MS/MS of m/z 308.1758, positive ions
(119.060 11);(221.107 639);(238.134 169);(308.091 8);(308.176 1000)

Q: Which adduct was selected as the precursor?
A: [M+H]+
Q: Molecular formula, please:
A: C19H21N3O
Q: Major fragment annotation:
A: 238.134 C15H16N3+; 221.107 C15H13N2+
Q: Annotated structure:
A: CC(C)C(=O)NC(Cc1ccccc1)c1nc2ccccc2[nH]1
Q: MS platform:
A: Orbitrap ID-X
Q: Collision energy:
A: NCE 20
